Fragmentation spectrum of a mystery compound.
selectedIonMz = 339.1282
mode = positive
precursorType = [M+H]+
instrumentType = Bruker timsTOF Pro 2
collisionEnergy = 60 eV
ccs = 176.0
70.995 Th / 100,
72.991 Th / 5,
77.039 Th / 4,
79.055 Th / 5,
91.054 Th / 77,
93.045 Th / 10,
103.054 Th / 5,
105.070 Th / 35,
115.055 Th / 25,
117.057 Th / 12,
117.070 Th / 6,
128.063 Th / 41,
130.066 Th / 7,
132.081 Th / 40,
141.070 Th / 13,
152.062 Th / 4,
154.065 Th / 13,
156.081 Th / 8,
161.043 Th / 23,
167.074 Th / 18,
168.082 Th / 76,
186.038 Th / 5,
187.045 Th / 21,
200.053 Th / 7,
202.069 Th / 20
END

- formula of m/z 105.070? C8H9+
- Notable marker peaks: 91.054 = benzyl/tropylium, 77.039 = phenyl
- Formula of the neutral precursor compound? C18H18N4OS
- Moieties: amide, benzene ring, thiazole
- Give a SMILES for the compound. Cc1cnc(C(=O)NCc2csc(CCc3ccccc3)n2)cn1
